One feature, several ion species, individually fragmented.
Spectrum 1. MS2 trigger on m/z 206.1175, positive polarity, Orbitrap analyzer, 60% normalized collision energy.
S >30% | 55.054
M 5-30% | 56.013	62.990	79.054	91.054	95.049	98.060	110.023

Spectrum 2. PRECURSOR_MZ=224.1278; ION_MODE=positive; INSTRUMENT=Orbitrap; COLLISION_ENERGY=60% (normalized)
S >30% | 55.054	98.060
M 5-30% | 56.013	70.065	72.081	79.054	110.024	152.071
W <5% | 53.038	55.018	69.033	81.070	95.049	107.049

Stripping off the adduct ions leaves 223.1208 from 206.1175 as [M+H-H2O]+; 223.1205 from 224.1278 as [M+H]+.
FORMULA: C12H17NO3
FRAGMENTS: from the [M+H]+ precursor, 152.071 C8H10NO2+, 98.060 C5H8NO+, 79.054 C6H7+, 56.013 C2H2NO+, 55.054 C4H7+
SMILES: C1CCN(C(=O)C2CC=CCC2C(=O)O)C1
